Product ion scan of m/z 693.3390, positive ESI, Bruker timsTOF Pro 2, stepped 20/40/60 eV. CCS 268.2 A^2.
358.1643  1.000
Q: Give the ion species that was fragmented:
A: [2M+Na]+
Q: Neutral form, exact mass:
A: 335.1746
Q: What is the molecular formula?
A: C19H21N5O
Q: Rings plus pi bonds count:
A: 12
